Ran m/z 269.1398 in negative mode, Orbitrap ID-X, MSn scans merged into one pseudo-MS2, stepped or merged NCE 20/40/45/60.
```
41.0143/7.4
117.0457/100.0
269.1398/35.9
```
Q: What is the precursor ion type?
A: [M-H]-
Q: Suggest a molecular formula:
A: C15H18N4O
Q: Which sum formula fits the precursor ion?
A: C15H17N4O-
Q: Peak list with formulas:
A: 117.0457 C7H5N2-
Q: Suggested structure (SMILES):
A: O=C(NC1CN2CCC1CC2)c1n[nH]c2ccccc12
Q: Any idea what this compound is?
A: Facinicline
